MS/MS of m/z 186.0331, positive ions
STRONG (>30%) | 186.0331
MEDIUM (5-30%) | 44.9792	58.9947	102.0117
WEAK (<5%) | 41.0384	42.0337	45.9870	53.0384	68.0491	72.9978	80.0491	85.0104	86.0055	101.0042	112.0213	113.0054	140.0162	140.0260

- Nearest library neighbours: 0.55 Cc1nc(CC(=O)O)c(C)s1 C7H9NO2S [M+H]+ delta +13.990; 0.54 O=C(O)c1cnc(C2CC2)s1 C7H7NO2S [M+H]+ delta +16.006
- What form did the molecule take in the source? [M+H]+
- Candidate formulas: C6H7N3O2S (-0.4 ppm), C5H9ClFNO3 (+1.8 ppm), C4H9FNO4P (+2.7 ppm)
- Which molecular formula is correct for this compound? C6H7N3O2S
- What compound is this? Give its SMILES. O=C(O)C1CSc2cnnn2C1
- Which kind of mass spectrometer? Orbitrap ID-X, MSn scans merged into one pseudo-MS2
- CE: merged NCE 15/20/40/45/60
